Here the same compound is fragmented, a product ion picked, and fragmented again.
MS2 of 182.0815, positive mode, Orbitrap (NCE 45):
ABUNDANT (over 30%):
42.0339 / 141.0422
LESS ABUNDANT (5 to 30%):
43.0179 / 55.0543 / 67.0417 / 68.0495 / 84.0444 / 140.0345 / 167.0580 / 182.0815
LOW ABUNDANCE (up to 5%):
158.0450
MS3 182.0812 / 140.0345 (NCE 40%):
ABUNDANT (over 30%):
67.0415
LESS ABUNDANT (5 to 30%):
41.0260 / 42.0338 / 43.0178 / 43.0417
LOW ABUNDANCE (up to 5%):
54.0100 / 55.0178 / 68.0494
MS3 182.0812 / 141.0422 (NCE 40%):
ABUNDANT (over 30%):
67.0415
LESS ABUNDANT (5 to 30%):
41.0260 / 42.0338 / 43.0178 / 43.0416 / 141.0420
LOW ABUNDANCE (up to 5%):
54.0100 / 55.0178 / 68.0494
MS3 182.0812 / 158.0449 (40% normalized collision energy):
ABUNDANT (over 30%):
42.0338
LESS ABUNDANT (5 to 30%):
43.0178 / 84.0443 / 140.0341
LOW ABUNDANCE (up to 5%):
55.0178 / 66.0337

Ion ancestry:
C9H12NO3+, minus C3H6 gives C6H6NO3+
C9H12NO3+, minus C3H5 gives C6H7NO3+
ADDUCT: [M+H]+
FORMULA: C9H11NO3
SMILES: c1(C)nc(CC2CC2)oc1C(=O)O
NAME: 2-(cyclopropylmethyl)-4-methyl-1,3-oxazole-5-carboxylic acid
